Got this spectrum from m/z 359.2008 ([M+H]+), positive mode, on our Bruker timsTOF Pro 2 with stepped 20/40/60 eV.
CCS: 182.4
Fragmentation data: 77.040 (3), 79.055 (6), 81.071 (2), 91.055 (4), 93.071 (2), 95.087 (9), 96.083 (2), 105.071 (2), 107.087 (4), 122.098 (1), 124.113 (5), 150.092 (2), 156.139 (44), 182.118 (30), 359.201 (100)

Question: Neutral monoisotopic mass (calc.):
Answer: 358.1926
Question: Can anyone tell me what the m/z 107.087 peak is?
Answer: C8H11+
Question: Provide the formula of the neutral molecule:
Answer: C17H30N2O4S
Question: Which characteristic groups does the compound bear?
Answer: methoxy, urea
Question: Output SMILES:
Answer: COCC1(C2CCC2)CN(C(=O)NCCC2CCS(=O)(=O)CC2)C1
Question: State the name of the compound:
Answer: 3-cyclobutyl-N-[2-(1,1-dioxo-1lambda6-thian-4-yl)ethyl]-3-(methoxymethyl)azetidine-1-carboxamide
